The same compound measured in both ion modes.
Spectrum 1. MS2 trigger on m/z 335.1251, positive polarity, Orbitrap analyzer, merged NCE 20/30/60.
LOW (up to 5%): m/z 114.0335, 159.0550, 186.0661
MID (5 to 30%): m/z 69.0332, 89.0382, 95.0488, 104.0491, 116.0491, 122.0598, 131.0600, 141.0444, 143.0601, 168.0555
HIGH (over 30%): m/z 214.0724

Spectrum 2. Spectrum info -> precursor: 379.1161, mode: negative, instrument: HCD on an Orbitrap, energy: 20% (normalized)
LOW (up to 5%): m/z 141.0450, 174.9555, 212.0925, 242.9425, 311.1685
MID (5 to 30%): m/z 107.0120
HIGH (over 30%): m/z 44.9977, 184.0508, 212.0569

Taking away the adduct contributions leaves 334.1178 from 335.1251 as [M+H]+; 334.1179 from 379.1161 as [M+HCOO]-.
- Elemental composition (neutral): C17H14N6O2
- Which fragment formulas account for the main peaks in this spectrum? from the [M+HCOO]- precursor, 212.0569 C10H6N5O-
- SMILES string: c1ccccc1-n1nnc2c(=O)n(Cc3cnoc3C3CC3)cnc21
